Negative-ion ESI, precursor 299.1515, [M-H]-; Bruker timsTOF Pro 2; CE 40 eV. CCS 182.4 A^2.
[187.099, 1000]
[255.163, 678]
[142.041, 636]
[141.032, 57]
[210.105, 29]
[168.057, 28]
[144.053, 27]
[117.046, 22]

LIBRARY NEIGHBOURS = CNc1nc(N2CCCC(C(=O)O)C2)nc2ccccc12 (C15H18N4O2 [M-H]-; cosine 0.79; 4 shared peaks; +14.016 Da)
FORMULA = C16H20N4O2
FRAGMENTS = 255.163 C15H19N4-, 187.099 C10H11N4-, 142.041 C8H4N3-
NEUTRAL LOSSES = CO2 (carbon dioxide) to 255.163
SMILES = CN(C)c1nc(N2CCCC(C(=O)O)C2)nc2ccccc12
